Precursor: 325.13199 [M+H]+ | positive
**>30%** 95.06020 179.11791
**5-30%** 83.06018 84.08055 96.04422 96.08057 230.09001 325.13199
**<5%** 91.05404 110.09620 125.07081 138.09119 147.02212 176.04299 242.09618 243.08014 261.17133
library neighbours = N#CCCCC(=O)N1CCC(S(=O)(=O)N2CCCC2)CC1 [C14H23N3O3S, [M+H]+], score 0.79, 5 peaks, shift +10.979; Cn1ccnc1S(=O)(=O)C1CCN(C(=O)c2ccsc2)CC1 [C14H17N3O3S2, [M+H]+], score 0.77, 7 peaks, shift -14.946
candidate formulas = C15H13FN8 (0.0 ppm), C14H20N4O3S (-2.8 ppm), C8H19F3N4O6 (-2.9 ppm); 22 CHNOPSFCl formulas within 5 ppm
formula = C14H20N4O3S
fragments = 179.11791 C10H15N2O+; 96.08057 C6H10N+; 96.04422 C5H6NO+; 95.06020 C5H7N2+; 83.06018 C4H7N2+
smiles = Cc1cc(CN2CCC(S(=O)(=O)c3nccn3C)CC2)on1
instrument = Orbitrap ID-X
collision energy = NCE 30%
